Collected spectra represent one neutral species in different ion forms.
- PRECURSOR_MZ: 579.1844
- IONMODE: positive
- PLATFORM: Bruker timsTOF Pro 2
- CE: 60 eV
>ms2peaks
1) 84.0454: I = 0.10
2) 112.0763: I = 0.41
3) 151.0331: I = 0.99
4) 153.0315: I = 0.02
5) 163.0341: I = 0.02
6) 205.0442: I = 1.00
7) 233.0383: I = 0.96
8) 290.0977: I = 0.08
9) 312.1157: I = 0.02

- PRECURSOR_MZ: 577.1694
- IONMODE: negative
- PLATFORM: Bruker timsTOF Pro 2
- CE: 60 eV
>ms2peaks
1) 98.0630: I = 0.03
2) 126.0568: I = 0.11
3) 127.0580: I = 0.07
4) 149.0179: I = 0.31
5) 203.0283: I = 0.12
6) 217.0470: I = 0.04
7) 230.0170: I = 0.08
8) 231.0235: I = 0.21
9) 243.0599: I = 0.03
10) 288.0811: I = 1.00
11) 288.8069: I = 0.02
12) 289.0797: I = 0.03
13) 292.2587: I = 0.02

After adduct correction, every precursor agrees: 289.0886 from 579.1844 as [2M+H]+; 289.0883 from 577.1694 as [2M-H]-.
FORMULA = C14H15N3O2S
FRAGMENTS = from the [2M-H]- precursor, 288.0811 C14H14N3O2S-, 231.0235 C11H7N2O2S-, 203.0283 C10H7N2OS-, 149.0179 C7H5N2S-, 126.0568 C6H8NO2-
SMILES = CCN1CC(C(=O)Nc2ccc3scnc3c2)CC1=O
NAME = N-(1,3-benzothiazol-5-yl)-1-ethyl-5-oxopyrrolidine-3-carboxamide
